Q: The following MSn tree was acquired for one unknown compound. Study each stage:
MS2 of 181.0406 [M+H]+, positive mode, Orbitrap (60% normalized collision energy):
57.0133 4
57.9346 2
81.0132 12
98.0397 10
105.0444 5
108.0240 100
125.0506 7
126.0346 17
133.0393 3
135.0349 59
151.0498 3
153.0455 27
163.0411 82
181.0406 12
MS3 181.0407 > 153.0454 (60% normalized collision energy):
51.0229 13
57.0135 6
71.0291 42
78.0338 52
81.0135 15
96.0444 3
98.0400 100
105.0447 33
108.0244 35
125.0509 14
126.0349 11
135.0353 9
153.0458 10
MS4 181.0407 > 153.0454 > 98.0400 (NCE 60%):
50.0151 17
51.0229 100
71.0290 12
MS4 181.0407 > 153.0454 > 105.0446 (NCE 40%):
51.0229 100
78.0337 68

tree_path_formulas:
C8H6FN2O2+ -(CO)-> C7H6FN2O+ -(C2HNO)-> C5H5FN+
C8H6FN2O2+ -(CO)-> C7H6FN2O+ -(CHFO)-> C6H5N2+
Predicted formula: C8H5FN2O2. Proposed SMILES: OC(=O)c1cc(F)cc2[nH]cnc12.
